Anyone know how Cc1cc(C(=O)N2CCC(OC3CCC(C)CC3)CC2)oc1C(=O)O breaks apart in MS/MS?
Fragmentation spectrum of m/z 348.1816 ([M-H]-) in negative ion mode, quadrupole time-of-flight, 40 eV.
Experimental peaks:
(109.029 21),
(109.065 6),
(111.081 62),
(113.097 38),
(124.040 3),
(162.091 2),
(190.087 6),
(220.170 31),
(248.166 100),
(276.197 9),
(304.193 18)
CCS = 201.1
